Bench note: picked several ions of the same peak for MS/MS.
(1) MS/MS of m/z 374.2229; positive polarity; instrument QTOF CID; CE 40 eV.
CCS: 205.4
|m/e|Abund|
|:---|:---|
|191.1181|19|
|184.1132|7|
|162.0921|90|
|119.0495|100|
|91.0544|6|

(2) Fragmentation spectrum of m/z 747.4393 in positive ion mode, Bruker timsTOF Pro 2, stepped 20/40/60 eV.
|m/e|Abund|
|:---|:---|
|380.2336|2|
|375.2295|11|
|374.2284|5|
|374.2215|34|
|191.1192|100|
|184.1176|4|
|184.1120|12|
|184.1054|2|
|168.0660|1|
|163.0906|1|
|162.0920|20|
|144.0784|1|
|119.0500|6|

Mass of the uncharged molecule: 373.2156 from 374.2229 as [M+H]+; 373.2160 from 747.4393 as [2M+H]+.
Question: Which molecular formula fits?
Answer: C24H27N3O
Question: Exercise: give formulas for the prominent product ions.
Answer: from the [M+H]+ precursor, 191.1181 C11H15N2O+; 184.1132 C13H14N+; 162.0921 C10H12NO+; 119.0495 C8H7O+; 91.0544 C7H7+
Question: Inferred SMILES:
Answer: c1ccc2c(C3=CCN(Cc4cccc(C(=O)N(C)C)c4)CC3)c(C)[nH]c2c1
Question: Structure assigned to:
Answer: N,N-dimethyl-3-{[4-(2-methyl-1H-indol-3-yl)-1,2,3,6-tetrahydropyridin-1-yl]methyl}benzamide
